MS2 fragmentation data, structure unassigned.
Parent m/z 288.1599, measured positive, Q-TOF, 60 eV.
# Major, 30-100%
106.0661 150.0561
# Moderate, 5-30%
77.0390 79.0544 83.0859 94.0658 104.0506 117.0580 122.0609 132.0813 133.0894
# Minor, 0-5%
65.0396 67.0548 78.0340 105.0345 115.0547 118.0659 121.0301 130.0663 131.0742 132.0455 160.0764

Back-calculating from [M+H]+, 288.1599 - 1.0073 yields a neutral mass of 287.1526 Da.
Tolerance 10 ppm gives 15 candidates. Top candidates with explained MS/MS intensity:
C10H21N7OS -0.7 ppm, 96%
C17H21NO3 +1.7 ppm, 100%
C11H22N5O2P +5.3 ppm, 96%
C10H18FN7O2 +7.0 ppm, 96%
Scoring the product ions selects C17H21NO3 (mass error +1.7 ppm, RDBE 8).
Taking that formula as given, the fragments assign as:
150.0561 C8H8NO2+, loss of C9H14O
133.0894 C9H11N+, loss of C8H11O3
132.0813 C9H10N+, loss of C8H12O3
122.0609 C7H8NO+, loss of C10H14O2
106.0661 C7H8N+, loss of C10H14O3
104.0506 C7H6N+, loss of C10H16O3
83.0859 C6H11+, loss of C11H11NO3
79.0544 C6H7+, loss of C11H15NO3
77.0390 C6H5+, loss of C11H17NO3; phenyl
Fragment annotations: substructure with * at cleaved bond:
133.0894 *c1cccc2c1CCCN2*
132.0813 *c1cccc2c1CCCN2*
122.0609 *N(*)C(=O)CC1CCCC1
83.0859 *CC1CCCC1
Assigned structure O=C(O)c1cccc2c1CCCN2C(=O)CC1CCCC1; molecular formula C17H21NO3.
